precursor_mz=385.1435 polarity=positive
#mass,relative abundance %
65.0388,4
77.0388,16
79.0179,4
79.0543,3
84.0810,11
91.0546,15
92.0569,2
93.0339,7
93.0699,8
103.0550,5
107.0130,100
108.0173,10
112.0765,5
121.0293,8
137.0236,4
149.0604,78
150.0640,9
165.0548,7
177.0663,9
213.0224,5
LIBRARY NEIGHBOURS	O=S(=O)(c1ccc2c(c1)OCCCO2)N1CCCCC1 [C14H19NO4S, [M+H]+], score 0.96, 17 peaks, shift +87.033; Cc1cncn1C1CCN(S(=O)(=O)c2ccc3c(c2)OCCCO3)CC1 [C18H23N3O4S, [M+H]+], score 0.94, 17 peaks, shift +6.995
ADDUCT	[M+H]+
FORMULA	C17H24N2O6S
GROUPS	amide, alcohol, sulfonamide, benzene ring, pyrrolidine
SMILES	c12cc(S(=O)(=O)N(C)CC(=O)N3CCCC3CO)ccc1OCCCO2
INSTRUMENT	Bruker timsTOF Pro 2
COLLISION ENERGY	60 eV
CCS	190.5
